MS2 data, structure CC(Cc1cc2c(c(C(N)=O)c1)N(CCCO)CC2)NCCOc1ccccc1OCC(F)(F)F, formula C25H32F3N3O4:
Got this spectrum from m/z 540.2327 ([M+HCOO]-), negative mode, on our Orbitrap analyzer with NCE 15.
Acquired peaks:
**above 30% of base peak** 44.998
**5-30%** 494.226 [C25H31F3N3O4-]
**below 5%** 434.208 [C25H28N3O4-]	454.213 [C25H29FN3O4-]	474.221 [C25H30F2N3O4-]
